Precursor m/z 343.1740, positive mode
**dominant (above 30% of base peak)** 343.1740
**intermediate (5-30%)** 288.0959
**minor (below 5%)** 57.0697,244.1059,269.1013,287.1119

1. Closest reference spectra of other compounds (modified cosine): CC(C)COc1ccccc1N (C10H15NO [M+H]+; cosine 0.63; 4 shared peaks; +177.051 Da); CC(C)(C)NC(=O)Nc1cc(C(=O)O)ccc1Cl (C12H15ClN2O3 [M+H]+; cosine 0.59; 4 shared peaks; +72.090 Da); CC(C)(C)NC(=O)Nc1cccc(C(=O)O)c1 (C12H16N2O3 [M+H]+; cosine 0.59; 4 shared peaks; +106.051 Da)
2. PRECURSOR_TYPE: [M+H]+
3. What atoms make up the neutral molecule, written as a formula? C16H21F3N4O
4. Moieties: amide; pyrazole; pyrimidine; trifluoromethyl
5. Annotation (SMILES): CC(C)CNC(=O)c1cc2nc(C(C)(C)C)cc(C(F)(F)F)n2n1
6. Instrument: Orbitrap ID-X
7. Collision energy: NCE 20
